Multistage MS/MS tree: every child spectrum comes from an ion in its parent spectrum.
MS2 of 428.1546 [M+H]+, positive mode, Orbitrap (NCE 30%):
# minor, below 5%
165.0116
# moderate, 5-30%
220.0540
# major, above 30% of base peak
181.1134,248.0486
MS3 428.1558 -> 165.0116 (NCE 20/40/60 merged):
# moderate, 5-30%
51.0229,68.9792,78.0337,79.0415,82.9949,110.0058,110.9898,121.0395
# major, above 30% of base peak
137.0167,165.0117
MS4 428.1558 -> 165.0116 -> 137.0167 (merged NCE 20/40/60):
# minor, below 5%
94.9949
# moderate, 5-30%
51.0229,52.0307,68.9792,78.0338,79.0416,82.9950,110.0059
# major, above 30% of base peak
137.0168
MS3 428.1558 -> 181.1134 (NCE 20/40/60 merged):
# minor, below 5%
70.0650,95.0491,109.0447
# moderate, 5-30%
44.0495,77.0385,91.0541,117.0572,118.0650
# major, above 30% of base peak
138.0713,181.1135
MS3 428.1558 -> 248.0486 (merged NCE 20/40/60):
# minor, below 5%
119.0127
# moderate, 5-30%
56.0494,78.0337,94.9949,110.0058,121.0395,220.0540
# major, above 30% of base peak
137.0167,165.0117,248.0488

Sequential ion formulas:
C21H23FN5O2S+ -(C14H18FN3O)-> C7H5N2OS+ -(CO)-> C6H5N2S+
C21H23FN5O2S+ -(C11H9N3O2S)-> C10H14FN2+
C21H23FN5O2S+ -(C10H13FN2)-> C11H10N3O2S+
- Neutral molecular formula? C21H22FN5O2S
- What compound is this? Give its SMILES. CCc1nc2sc(C(c3ccco3)N3CCN(c4ccccc4F)CC3)c(O)n2n1
